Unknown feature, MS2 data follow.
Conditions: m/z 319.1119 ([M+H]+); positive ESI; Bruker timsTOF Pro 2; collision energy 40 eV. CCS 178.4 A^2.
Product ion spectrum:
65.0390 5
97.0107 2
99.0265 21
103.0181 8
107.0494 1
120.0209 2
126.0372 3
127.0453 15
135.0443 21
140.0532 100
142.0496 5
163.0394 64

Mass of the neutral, [M+H]+ basis: 319.1119 - 1.0073 = 318.1046 Da
Of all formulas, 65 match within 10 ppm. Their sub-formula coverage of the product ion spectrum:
C13H19FN2O4S -1.0 ppm, 98%
C16H18N2O3S +2.5 ppm, 98%
C14H20F2N2S2 +3.2 ppm, 85%
Candidate C16H18N2O3S preferred (+2.5 ppm, RDBE 9); candidates such as C13H19FN2O4S achieve the same coverage only with more heteroatom kinds.
Given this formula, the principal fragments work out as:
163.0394 C9H7O3+, loss of C7H12N2S
140.0532 C7H10NS+, loss of C9H9NO3
135.0443 C8H7O2+, loss of C8H12N2OS
127.0453 C6H9NS+, loss of C10H10NO3
126.0372 C6H8NS+, loss of C10H11NO3
103.0181 C7H3O+, loss of C9H16N2O2S
Interpreted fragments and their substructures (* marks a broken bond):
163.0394 *C(=O)c1ccc(C(=O)OC)cc1
140.0532 *CCc1sc(C)nc1C
135.0443 *c1ccc(C(=O)OC)cc1
127.0453 *Cc1sc(C)nc1C
Result: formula C16H18N2O3S, SMILES COC(=O)c1ccc(C(=O)NCCc2sc(C)nc2C)cc1
